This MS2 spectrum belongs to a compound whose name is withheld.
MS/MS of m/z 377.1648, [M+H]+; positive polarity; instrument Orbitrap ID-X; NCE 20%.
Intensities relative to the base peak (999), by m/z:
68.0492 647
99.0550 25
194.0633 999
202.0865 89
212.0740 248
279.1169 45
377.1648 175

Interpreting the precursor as [M+H]+ gives M = 377.1648 - 1.0073, i.e. 376.1575 Da.
Accurate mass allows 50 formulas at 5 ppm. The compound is C18H24N4O3S (+1.6 ppm, 9 rings plus double bonds).
Formulas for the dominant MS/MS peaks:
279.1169 C14H19N2O2S+, loss of C4H6N2O
194.0633 C10H12NOS+, loss of C8H13N3O2
68.0492 C4H6N+, loss of C14H19N3O3S
Match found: C18H24N4O3S / CCc1nnc(C2CC(O)CN2C(=O)c2sc(C3CCCC3)nc2C)o1
